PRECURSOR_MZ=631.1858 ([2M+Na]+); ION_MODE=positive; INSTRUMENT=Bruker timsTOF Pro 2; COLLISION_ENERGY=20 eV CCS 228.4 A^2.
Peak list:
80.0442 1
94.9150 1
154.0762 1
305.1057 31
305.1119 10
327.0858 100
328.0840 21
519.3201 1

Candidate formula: C14H16N4O2S
Connectivity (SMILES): Cn1cc(C(=O)N2CCN(C(=O)c3ccsc3)CC2)cn1
